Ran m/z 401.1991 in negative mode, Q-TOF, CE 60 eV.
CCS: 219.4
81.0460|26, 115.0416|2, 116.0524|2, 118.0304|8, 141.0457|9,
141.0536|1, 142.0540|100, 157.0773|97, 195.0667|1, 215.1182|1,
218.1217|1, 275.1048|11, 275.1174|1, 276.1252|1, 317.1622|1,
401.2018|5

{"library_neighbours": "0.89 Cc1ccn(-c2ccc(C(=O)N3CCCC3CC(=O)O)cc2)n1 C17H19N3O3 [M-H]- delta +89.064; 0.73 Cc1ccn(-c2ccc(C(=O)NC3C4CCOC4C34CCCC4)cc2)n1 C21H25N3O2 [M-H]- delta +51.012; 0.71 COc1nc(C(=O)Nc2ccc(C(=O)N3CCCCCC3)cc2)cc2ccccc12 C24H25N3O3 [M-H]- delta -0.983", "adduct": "[M-H]-", "neutral_mass": "402.2056", "formula": "C24H26N4O2", "fragments": "157.0773 C10H9N2-; 142.0540 C9H6N2-; 141.0457 C9H5N2-; 118.0304 C7H4NO-; 81.0460 C4H5N2-", "smiles": "Cc1ccn(-c2ccc(C(=O)Nc3ccc(C(=O)N4CCC(C)CC4)cc3)cc2)n1"}
